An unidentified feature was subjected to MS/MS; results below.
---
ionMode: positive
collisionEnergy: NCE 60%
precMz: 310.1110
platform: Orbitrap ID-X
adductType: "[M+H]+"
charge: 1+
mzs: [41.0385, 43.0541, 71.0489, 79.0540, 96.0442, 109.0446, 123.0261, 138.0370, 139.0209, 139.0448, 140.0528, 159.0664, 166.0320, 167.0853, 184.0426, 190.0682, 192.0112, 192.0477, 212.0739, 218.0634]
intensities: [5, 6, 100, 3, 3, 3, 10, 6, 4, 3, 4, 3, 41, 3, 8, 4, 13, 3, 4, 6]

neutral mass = 309.1035
fragments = 192.0112 C9H6NO2S+, 166.0320 C8H8NOS+, 71.0489 C4H7O+
formula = C15H19NO4S
smiles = CCOC(=O)c1c(NC(=O)C2CCCO2)sc2c1CCC2
